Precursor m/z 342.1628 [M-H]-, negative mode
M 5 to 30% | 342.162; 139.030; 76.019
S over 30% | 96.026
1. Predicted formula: C19H22FN3O2
2. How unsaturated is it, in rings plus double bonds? 10
3. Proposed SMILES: O=C(NC1CN(Cc2ccccc2)CCC1CO)c1cncc(F)c1
4. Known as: N-[1-benzyl-4-(hydroxymethyl)piperidin-3-yl]-5-fluoropyridine-3-carboxamide
5. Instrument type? Bruker timsTOF Pro 2
6. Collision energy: 40 eV
7. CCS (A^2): 187.9
